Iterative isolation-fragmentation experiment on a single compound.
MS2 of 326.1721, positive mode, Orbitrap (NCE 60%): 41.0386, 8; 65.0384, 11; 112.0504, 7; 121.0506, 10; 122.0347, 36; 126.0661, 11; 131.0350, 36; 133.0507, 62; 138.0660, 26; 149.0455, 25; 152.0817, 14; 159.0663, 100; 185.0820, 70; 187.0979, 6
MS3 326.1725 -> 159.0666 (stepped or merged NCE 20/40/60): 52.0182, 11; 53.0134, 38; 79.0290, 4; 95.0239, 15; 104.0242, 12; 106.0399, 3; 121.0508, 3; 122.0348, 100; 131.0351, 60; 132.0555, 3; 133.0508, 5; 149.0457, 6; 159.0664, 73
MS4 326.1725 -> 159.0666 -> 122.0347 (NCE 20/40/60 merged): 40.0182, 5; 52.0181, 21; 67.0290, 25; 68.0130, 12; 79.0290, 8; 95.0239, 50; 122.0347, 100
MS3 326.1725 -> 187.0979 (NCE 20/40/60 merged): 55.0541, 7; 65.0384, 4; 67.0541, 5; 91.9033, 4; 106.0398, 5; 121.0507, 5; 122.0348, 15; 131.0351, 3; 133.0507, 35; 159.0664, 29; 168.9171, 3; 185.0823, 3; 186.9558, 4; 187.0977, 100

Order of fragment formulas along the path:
C16H20N7O+ -(C8H13N3O)-> C8H7N4+
C16H20N7O+ -(C6H9N3O)-> C10H11N4+
Ion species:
[M+H]+
Molecular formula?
C16H19N7O
Compound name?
2-[4-(4-cyclopropyl-1-methyl-5-oxo-4,5-dihydro-1H-1,2,4-triazol-3-yl)piperidin-1-yl]pyrimidine-4-carbonitrile
Molecular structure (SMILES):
Cn1nc(C2CCN(c3nccc(C#N)n3)CC2)n(C2CC2)c1=O
